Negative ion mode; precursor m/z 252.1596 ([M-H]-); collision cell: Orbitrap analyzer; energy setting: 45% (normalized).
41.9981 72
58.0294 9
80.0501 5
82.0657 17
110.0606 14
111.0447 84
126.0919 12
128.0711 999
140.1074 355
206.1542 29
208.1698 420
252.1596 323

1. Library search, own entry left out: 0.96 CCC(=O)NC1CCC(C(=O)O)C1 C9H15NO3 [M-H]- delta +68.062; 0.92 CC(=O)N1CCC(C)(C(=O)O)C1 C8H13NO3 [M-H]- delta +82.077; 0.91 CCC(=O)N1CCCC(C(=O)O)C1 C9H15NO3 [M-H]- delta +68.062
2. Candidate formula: C14H23NO3
3. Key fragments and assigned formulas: 208.1698 C13H22NO-, 140.1074 C8H14NO-, 128.0711 C6H10NO2-, 111.0447 C6H7O2-, 41.9981 CNO-
4. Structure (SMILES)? O=C(O)C1CCC(NC(=O)C2CCCCCC2)C1
